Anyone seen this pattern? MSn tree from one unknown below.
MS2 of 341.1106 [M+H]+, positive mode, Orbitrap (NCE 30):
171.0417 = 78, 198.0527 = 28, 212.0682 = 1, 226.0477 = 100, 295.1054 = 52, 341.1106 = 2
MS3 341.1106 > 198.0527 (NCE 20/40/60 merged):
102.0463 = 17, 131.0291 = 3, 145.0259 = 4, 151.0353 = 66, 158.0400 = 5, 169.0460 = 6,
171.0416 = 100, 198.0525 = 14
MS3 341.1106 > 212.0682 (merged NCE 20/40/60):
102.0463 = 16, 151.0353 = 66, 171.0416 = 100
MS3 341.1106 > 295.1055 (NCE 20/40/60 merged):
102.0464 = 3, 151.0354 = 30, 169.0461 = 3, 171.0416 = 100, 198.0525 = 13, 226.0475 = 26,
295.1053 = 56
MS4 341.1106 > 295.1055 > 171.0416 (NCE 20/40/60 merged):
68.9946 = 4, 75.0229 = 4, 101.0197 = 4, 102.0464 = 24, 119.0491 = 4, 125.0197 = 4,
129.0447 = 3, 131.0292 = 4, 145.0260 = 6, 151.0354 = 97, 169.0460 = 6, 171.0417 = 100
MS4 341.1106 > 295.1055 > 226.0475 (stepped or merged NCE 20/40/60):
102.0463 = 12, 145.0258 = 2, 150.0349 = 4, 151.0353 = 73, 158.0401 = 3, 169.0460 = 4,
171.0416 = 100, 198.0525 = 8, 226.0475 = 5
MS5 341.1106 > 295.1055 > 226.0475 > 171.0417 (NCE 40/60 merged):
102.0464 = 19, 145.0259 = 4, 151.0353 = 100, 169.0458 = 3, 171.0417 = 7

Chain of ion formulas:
C16H16F3N2O3+ -(C6H9NO3)-> C10H7F3N+
C16H16F3N2O3+ -(CH2O2)-> C15H14F3N2O+ -(C4H7N)-> C11H7F3NO+ -(C2HNO)-> C9H6F3+
MolecularFormula: C16H15F3N2O3
Best-matching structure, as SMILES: O=C(O)C1CCCN1Cc1coc(-c2ccccc2C(F)(F)F)n1
